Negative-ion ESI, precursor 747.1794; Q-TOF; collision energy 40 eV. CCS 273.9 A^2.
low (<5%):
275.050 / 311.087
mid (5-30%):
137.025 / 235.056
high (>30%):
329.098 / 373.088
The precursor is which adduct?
[2M-H]-
Formula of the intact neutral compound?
C18H18N2O5S
Any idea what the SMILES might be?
Cc1oc(CN(C)C(=O)c2ccc3c(c2)NC(=O)C(C)S3)cc1C(=O)O
